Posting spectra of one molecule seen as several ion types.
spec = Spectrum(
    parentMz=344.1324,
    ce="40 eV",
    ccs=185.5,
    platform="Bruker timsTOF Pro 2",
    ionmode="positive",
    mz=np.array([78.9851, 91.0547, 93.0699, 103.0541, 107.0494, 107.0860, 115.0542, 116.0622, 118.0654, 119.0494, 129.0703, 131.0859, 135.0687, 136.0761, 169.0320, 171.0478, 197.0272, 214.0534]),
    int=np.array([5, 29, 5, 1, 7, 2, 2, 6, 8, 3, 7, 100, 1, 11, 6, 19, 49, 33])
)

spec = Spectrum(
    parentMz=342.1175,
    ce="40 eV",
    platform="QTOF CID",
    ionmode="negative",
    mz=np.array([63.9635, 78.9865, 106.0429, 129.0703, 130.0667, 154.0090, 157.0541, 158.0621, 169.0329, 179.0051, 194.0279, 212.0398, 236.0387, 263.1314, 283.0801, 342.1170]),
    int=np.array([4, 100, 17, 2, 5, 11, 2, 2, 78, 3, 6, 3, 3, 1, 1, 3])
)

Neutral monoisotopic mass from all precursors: 343.1251 from 344.1324 as [M+H]+, 343.1248 from 342.1175 as [M-H]-.
{"formula": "C19H21NO3S", "fragments": "from the [M-H]- precursor, 194.0279 C9H8NO2S-; 169.0329 C8H9O2S-; 154.0090 C7H6O2S-; 130.0667 C9H8N-; 78.9865 CH3O2S-", "smiles": "Cc1ccc(S(C)(=O)=O)cc1C(=O)NC1(C)Cc2ccccc2C1", "name": "5-methanesulfonyl-2-methyl-N-(2-methyl-2,3-dihydro-1H-inden-2-yl)benzamide"}
